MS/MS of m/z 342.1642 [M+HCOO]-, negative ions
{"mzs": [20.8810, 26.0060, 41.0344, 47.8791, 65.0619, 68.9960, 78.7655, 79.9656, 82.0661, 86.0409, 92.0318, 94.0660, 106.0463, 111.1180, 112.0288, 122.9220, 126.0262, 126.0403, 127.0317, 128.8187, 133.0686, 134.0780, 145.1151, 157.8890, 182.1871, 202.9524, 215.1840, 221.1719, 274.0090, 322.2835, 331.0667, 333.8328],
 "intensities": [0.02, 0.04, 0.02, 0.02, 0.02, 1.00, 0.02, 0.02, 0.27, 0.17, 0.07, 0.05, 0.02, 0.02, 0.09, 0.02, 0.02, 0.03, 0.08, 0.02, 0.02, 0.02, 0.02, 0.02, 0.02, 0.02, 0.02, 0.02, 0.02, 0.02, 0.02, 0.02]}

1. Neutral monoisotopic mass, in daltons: 297.1664
2. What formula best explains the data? C12H22F3N3O2
3. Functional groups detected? amide, urea, trifluoromethyl
4. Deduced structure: CCC(C)C(NC(=O)NC(C)C(=O)N(C)C)C(F)(F)F
5. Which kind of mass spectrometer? Bruker timsTOF Pro 2
6. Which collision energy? 60 eV
7. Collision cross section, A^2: 172.2
